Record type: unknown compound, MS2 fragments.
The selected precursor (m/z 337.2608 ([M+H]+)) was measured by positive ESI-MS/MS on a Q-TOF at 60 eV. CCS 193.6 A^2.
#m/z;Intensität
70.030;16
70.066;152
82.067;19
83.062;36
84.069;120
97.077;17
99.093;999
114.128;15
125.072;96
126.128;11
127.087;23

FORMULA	C18H32N4O2
NAME	N-(but-3-en-2-yl)-4-[2-(3,5-dimethylpiperidin-1-yl)-2-oxoethyl]piperazine-1-carboxamide
SMILES	C=CC(C)NC(=O)N1CCN(CC(=O)N2CC(C)CC(C)C2)CC1
